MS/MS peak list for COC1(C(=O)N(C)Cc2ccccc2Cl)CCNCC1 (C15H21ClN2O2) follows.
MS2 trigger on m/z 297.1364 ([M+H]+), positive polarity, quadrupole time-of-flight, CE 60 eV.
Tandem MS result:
Abundant [>30%]: [125.016 [C7H6Cl+]]
Less abundant [5-30%]: [85.065 [C5H9O+]; 89.039 [C7H5+]; 99.000]
Low abundance [<5%]: [80.050 [C5H6N+]; 82.066 [C5H8N+]; 110.060 [C6H8NO+]]
CCS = 165.8
